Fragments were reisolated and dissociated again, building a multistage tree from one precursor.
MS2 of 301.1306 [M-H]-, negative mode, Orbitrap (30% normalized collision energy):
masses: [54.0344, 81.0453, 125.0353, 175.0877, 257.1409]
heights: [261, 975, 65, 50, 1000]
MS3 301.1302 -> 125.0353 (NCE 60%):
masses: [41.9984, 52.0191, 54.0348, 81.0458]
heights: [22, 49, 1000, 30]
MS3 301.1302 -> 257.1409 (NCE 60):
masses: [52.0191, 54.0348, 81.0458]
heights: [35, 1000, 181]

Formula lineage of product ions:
C15H17N4O3- -(C10H12N2O)-> C5H5N2O2-
C15H17N4O3- -(CO2)-> C14H17N4O-
FORMULA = C15H18N4O3
SMILES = Cc1c(NC(=O)c2c(C(=O)O)cnn2C)cccc1N(C)C
